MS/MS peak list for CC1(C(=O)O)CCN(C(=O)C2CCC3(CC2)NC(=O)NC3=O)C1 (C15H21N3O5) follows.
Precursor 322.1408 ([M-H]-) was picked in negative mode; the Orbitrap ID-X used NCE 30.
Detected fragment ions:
- 41.9981  9 "CNO-"
- 128.0712  67 "C6H10NO2-"
- 167.0820  4 "C8H11N2O2-"
- 193.0612  83 "C9H9N2O3-"
- 210.0878  11 "C9H12N3O3-"
- 235.1448  3 "C13H19N2O2-"
- 251.1397  4 "C13H19N2O3-"
- 278.1505  100 "C14H20N3O3-"
- 322.1405  37 "C15H20N3O5-"
